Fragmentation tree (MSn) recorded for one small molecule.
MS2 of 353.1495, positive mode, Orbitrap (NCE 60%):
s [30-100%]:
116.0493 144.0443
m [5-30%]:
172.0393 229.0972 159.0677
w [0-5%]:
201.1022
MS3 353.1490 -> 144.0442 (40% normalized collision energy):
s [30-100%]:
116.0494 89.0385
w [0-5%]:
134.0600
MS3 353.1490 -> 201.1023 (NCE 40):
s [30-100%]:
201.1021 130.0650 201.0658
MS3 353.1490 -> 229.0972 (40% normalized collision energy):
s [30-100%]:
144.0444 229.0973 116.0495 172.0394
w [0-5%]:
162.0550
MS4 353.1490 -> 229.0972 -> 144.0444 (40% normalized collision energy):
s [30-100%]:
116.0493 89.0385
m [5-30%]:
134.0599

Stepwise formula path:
C20H21N2O4+ -(C11H15NO3)-> C9H6NO+
C20H21N2O4+ -(C8H8O3)-> C12H13N2O+
C20H21N2O4+ -(C7H8O2)-> C13H13N2O2+ -(C4H7NO)-> C9H6NO+
What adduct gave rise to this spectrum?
[M+H]+
Formula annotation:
C20H20N2O4
Give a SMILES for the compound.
c1ccc(OC)c(OCCN(C)C(=O)c2cc(=O)[nH]c3ccccc23)c1
